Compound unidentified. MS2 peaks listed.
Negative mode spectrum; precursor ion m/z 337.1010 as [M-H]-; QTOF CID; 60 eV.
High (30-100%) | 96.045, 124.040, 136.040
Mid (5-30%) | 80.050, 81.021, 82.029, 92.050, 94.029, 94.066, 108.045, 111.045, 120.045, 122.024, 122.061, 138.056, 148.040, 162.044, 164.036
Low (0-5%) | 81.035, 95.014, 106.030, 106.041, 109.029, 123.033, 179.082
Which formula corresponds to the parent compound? C16H16F2N2O4
Substructures: amide; phenol; benzene ring; pyridine
Assigned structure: Cc1cc(O)cc(=O)n1CC(=O)NCc1cccc(OC(F)F)c1
